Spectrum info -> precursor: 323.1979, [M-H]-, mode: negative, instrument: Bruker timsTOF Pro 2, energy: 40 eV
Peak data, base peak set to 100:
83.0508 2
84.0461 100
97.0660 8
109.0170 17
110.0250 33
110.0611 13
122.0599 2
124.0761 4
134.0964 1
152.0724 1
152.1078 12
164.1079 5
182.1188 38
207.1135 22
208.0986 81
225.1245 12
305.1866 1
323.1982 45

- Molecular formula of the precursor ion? C17H27N2O4-
- Peak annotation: 208.0986 C11H14NO3-, 207.1135 C11H15N2O2-, 182.1188 C10H16NO2-, 110.0250 C5H4NO2-, 84.0461 C4H6NO-
- Which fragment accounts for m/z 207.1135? C11H15N2O2-
- MolecularFormula: C17H28N2O4
- Deduced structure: O=C(NC1CCCOCC1)C1CC1C(=O)NC1CCCOCC1
